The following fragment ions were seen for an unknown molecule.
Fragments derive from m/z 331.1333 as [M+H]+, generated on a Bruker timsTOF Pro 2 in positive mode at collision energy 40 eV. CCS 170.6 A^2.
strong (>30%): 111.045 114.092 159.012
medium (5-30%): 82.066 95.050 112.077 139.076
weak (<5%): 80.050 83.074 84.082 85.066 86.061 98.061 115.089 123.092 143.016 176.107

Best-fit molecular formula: C14H22N2O5S. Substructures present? amide; methoxy; sulfonamide; pyrrolidine; furan. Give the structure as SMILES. CNC(=O)C1(COC)CCCN1S(=O)(=O)c1cc(C)oc1C.
